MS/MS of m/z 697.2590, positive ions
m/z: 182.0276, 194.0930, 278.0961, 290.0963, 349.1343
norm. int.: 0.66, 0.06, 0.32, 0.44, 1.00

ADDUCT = [2M+H]+
NEUTRAL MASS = 348.1256
FORMULA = C16H20N4O3S
RDBE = 9
SMILES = CC(=O)NCc1ccc(C(=O)N2CCC(c3nc(C)no3)CC2)s1
INSTRUMENT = Bruker timsTOF Pro 2
COLLISION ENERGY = 40 eV
CCS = 253.6
